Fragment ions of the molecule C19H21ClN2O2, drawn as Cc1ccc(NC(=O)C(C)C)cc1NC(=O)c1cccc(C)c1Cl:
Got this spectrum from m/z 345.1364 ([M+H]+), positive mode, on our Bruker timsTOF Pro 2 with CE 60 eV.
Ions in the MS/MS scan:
89.039 [18] 99.000 [10] 106.066 [4] 125.016 [100] 153.011 [62]
